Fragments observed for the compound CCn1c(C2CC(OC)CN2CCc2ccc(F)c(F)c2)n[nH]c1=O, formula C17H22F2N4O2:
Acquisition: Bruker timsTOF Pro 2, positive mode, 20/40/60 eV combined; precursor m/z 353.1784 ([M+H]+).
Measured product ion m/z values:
strong (>30%): 141.0518 [C8H7F2+] 208.0939 [C12H12F2N+] 240.1204 [C13H16F2NO+]
medium (5-30%): 101.0390 [C8H5+] 121.0458 353.1789 [C17H23F2N4O2+]
weak (<5%): 91.0550
